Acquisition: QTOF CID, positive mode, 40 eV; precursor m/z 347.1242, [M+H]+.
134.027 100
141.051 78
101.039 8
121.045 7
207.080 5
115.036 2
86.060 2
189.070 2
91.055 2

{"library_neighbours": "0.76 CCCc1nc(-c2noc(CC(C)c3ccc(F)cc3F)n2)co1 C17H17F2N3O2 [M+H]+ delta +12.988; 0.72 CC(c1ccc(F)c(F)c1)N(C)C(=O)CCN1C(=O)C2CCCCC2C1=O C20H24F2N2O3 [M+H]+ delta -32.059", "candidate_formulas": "C10H24ClN4O5P (-1.0 ppm), C15H20F2N2O3S (+1.9 ppm), C10H19ClN10S (-9.9 ppm); 90 CHNOPSFCl formulas within 10 ppm", "formula": "C15H20F2N2O3S", "fragments": "141.051 C8H7F2+, 134.027 C4H8NO2S+, 121.045 C8H6F+, 101.039 C8H5+", "smiles": "CC(c1ccc(F)c(F)c1)N(C)C(=O)CCN1CCCS1(=O)=O"}
